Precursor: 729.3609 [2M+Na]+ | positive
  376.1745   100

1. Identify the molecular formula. C19H23N5O2
2. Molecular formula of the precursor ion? C38H46N10NaO4+
3. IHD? 11
4. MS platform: Bruker timsTOF Pro 2
5. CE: 20 eV
6. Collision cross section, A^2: 264.7
